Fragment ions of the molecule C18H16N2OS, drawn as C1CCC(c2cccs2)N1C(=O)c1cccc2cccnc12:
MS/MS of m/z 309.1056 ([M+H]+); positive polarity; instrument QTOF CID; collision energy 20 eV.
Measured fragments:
30-100% at m/z 156.0451 [C10H6NO+]; 309.1064 [C18H17N2OS+].
5-30% at m/z 137.0426 [C8H9S+]; 291.0953 [C18H15N2S+]; 173.0716 [C10H9N2O+].
0-5% at m/z 225.1022 [C14H13N2O+]; 185.0715 [C11H9N2O+].
